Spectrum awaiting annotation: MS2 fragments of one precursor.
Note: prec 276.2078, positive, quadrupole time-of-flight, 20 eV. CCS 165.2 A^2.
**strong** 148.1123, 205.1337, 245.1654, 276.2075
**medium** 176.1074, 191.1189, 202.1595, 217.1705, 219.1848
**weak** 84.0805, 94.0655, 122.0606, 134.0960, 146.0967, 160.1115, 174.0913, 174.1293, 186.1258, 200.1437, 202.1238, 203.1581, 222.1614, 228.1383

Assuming [M+H]+, subtracting the adduct gives 276.2078 - 1.0073 = 275.2005 Da for the neutral.
With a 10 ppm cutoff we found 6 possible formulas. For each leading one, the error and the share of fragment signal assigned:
C13H26FN3O2 -1.4 ppm, 43%
C16H25N3O +2.8 ppm, 97%
C9H22FN9 +8.4 ppm, 88%
Anyone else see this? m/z 191.1189 fits C11H15N2O+ from C16H25N3O but nothing from C9H22FN9.
Fragments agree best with C16H25N3O, which has 6 rings plus double bonds and a +2.8 ppm error.
Major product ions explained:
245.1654 C15H21N2O+, loss of methylamine (CH5N)
205.1337 C12H17N2O+, loss of C4H9N
202.1595 C14H20N+, loss of C2H6N2O
191.1189 C11H15N2O+, loss of C5H11N
148.1123 C10H14N+, loss of C6H12N2O
Possible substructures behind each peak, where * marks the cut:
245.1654 *C(=O)c1ccc(C2CCCCN2CC2CC2)n1C
Everything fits C1CCC(c2ccc(C(=O)NC)n2C)N(CC2CC2)C1, a C16H25N3O molecule.
